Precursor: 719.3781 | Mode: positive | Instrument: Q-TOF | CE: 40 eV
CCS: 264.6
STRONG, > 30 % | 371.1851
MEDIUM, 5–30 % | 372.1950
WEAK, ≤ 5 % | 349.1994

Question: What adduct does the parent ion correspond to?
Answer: [2M+Na]+
Question: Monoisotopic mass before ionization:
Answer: 348.1950
Question: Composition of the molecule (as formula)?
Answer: C21H24N4O
Question: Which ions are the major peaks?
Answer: 371.1851 C21H24N4NaO+
